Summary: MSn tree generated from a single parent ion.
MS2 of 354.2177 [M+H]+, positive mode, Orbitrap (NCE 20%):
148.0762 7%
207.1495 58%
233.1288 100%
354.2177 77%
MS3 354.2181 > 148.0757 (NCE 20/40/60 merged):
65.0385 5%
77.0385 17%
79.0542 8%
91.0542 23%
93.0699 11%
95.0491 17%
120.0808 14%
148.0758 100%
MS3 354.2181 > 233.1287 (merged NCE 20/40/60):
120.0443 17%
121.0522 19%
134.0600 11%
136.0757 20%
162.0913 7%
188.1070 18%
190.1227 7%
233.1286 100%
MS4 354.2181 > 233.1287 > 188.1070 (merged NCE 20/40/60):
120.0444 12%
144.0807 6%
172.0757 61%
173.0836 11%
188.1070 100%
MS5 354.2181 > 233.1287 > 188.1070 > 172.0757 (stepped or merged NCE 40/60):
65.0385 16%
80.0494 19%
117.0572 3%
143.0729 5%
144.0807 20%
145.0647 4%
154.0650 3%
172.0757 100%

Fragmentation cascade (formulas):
C21H28N3O2+ -(C12H18N2O)-> C9H10NO+
C21H28N3O2+ -(C8H11N)-> C13H17N2O2+ -(CH3NO)-> C12H14NO+ -(CH4)-> C11H10NO+
{"formula": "C21H27N3O2", "smiles": "COc1ccccc1N1CCC(CNC(=O)c2cc3c([nH]2)CCCC3)C1"}
